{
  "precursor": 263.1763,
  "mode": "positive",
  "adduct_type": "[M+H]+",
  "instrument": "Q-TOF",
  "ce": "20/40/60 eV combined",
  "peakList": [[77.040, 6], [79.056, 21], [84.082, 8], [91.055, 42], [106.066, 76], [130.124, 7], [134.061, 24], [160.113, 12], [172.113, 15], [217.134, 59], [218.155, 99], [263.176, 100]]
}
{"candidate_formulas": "C8H22N8S (+0.8 ppm), C15H22N2O2 (+3.4 ppm), C10H23ClN6 (+6.7 ppm), C8H19FN8O (+9.3 ppm); 8 CHNOPSFCl formulas within 10 ppm", "formula": "C15H22N2O2", "diagnostic_ions": "91.055 = benzyl/tropylium; 84.082 = tetrahydropyridinium (piperidine type); 77.040 = phenyl", "smiles": "CCOC1CCN(C(C(N)=O)c2ccccc2)CC1", "name": "2-(4-ethoxypiperidin-1-yl)-2-phenylacetamide"}
